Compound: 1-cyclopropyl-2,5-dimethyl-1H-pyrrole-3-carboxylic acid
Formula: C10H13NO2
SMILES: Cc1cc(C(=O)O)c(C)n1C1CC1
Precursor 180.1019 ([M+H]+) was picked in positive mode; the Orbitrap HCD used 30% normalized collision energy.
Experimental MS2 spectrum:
162.0911:7 136.1117:100 121.0882:18 108.0804:12 95.0726:39 94.0648:17 81.0695:7 67.0539:6
